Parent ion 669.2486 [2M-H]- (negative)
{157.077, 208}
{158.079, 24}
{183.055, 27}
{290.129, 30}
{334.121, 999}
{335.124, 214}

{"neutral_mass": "335.1270", "formula": "C19H17N3O3", "smiles": "O=C(Cc1cnn(-c2ccccc2)c1)NCc1ccc(C(=O)O)cc1", "instrument": "Bruker timsTOF Pro 2", "collision_energy": "20/40/60 eV combined", "ccs": "246.5"}
